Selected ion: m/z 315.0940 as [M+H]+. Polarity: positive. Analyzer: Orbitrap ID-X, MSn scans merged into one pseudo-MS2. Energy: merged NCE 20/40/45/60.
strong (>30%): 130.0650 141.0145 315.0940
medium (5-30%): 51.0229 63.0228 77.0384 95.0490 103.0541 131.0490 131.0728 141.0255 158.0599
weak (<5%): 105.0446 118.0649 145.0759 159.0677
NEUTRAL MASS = 314.0867
PRECURSOR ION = C17H13F2N2O2+
FRAGMENTS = 158.0599 C10H8NO+, 141.0145 C7H3F2O+, 130.0650 C9H8N+, 77.0384 C6H5+, 63.0228 C5H3+
DIAGNOSTIC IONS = 77.0384 = phenyl
FORMULA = C17H12F2N2O2
RDBE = 12
GROUPS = amide, benzene ring, pyridine, furan, aryl fluoride
SMILES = O=C(NCc1ccc(-c2ccoc2)nc1)c1c(F)cccc1F
